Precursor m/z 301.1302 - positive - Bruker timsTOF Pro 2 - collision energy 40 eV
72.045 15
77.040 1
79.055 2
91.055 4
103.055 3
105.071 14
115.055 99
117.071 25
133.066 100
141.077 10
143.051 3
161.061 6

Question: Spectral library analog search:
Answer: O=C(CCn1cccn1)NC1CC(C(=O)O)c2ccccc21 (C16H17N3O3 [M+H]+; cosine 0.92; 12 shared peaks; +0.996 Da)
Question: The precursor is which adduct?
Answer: [M+H]+
Question: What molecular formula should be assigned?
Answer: C15H16N4O3
Question: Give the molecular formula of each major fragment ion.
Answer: 133.066 C9H9O+; 117.071 C9H9+; 115.055 C9H7+; 105.071 C8H9+; 72.045 C3H6NO+
Question: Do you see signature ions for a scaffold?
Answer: 91.055 = benzyl/tropylium
Question: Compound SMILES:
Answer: O=C(CCn1ccnn1)NC1CC(C(=O)O)c2ccccc21
